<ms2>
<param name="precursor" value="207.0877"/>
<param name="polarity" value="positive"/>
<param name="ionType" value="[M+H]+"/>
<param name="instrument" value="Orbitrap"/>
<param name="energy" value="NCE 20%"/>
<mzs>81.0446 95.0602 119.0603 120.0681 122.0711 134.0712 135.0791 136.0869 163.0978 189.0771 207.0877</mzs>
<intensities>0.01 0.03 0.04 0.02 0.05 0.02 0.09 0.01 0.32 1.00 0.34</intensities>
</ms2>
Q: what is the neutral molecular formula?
C9H10N4O2
Which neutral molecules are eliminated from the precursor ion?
H2O (water) to 189.0771, CO2 (carbon dioxide) to 163.0978
Calc. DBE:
7
Structure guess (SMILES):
Cc1nn(C)c(-n2cccn2)c1C(=O)O
